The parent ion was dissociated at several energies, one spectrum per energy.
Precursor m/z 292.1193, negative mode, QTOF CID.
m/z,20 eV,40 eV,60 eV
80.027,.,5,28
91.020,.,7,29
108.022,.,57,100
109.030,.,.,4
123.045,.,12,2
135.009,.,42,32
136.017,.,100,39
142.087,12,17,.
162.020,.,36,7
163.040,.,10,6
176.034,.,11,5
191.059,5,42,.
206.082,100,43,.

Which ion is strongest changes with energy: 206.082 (C11H12NO3-) at the low end, 108.022 (C6H4O2-) at the high end.
ADDUCT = [M-H]-
FRAGMENTS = 206.082 C11H12NO3-; 191.059 C10H9NO3-; 176.034 C9H6NO3-; 162.020 C8H4NO3-; 142.087 C7H12NO2-; 136.017 C7H4O3-; 135.009 C7H3O3-; 123.045 C7H7O2-
FORMULA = C15H19NO5
SMILES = COc1ccc(C(=O)N(CC(C)C(=O)O)C2CC2)c(O)c1
